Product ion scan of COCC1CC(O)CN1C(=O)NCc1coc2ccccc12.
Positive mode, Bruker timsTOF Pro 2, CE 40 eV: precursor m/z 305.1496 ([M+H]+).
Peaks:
m/z	Intensity	Annotation
80.050	10	C5H6N+
82.066	45	C5H8N+
98.061	12	C5H8NO+
100.076	69	C5H10NO+
103.055	10	C8H7+
114.092	13	C6H12NO+
131.049	100	C9H7O+
132.102	34	C6H14NO2+
Collision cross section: 173.2
